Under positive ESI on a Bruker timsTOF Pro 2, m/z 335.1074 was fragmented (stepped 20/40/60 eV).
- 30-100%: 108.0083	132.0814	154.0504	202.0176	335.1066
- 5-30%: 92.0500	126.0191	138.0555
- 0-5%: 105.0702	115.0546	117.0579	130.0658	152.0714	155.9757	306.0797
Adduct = [M+H]+
Neutral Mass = 334.0987
Fragments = 202.0176 C7H8NO4S+; 138.0555 C7H8NO2+; 132.0814 C9H10N+; 108.0083 C5H2NO2+; 92.0500 C6H6N+
Formula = C16H18N2O4S
Rdbe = 9
Groups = carboxylic acid, sulfonamide, benzene ring
Smiles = CCn1cc(S(=O)(=O)N2CCc3ccccc3C2)cc1C(=O)O
Name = 1-ethyl-4-(1,2,3,4-tetrahydroisoquinoline-2-sulfonyl)-1H-pyrrole-2-carboxylic acid
